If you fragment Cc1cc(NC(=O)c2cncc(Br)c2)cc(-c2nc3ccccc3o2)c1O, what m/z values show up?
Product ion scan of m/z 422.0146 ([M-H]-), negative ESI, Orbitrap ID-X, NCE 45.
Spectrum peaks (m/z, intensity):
78.918 (100), 155.944 (6), 222.054 (2), 265.060 (24)
